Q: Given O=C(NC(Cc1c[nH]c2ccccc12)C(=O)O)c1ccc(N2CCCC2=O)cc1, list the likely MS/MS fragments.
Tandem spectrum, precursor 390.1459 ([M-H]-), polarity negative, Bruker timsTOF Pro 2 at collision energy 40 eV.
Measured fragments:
INTENSE (> 30 %) at m/z 217.099 [C12H13N2O2-]	203.083 [C11H11N2O2-]	160.077 [C10H10NO-].
MODERATE (5–30 %) at m/z 346.156 [C21H20N3O2-]	243.079 [C13H11N2O3-]	215.083 [C12H11N2O2-]	199.087 [C12H11N2O-]	142.065 [C10H8N-]	130.066 [C9H8N-]	116.050 [C8H6N-].
FAINT (≤ 5 %) at m/z 303.112 [C19H15N2O2-]	190.088 [C11H12NO2-].
